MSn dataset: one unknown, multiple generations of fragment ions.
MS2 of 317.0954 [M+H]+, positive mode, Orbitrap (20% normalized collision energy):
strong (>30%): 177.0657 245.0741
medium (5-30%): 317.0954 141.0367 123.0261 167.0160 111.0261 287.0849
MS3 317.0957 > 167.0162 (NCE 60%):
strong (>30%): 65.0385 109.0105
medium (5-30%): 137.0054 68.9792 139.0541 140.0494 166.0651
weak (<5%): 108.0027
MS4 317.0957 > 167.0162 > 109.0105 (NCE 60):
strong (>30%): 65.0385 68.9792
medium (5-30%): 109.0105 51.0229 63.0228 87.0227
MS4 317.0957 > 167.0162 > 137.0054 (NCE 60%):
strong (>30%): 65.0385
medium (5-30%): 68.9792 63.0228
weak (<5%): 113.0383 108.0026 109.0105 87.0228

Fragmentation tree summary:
C16H17N2O3S+ -(C8H10N2O)-> C8H7O2S+ -(C2H2O2)-> C6H5S+
C16H17N2O3S+ -(C8H10N2O)-> C8H7O2S+ -(CH2O)-> C7H5OS+
Formula: C16H16N2O3S
Smiles: CC(=O)Nc1cccc(NC(=O)c2cc3c(s2)CCOC3)c1
